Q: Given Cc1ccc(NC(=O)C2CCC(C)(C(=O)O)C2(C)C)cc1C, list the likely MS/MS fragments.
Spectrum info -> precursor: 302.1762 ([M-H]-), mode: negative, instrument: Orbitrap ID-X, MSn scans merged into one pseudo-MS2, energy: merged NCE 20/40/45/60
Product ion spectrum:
| m/z | rel. int. |
|---|---|
| 258.1863 | 100 |
| 120.0819 | 51 |
| 302.1763 | 19 |
| 137.0971 | 7 |
| 118.0663 | 2 |
| 97.0659 | 2 |
